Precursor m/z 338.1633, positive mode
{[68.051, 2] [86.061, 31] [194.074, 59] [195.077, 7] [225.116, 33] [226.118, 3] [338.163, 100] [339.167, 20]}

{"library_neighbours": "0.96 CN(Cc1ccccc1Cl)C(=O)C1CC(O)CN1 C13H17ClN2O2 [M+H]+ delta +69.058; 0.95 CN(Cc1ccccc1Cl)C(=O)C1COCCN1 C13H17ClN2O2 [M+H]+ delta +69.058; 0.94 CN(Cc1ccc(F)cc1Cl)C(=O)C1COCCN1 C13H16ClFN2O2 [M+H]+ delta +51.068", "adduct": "[M+H]+", "candidate_formulas": "C17H24ClN3O2 (+0.9 ppm), C15H20FN5O3 (+3.0 ppm), C13H17F2N9 (-4.4 ppm), C12H21F6N3O (-8.5 ppm); 37 CHNOPSFCl formulas within 10 ppm", "formula": "C17H24ClN3O2", "smiles": "c1cc(N2CCC(N(C)C(=O)C3CC(O)CN3)CC2)ccc1Cl", "instrument": "Bruker timsTOF Pro 2", "collision_energy": "20 eV", "ccs": "189.5"}
